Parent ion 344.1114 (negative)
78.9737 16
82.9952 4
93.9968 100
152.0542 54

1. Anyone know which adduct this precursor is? [M-H]-
2. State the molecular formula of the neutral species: C14H23N3O3S2
3. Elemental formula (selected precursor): C14H22N3O3S2-
4. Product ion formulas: 152.0542 C8H10NS-, 93.9968 CH4NO2S-, 82.9952 C4H3S-, 78.9737 HNO2S-
5. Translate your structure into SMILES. c1(C2CCCN2C(=O)NCC(C)(C)NS(C)(=O)=O)cccs1
6. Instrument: Bruker timsTOF Pro 2
7. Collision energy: 40 eV
8. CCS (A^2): 179.4
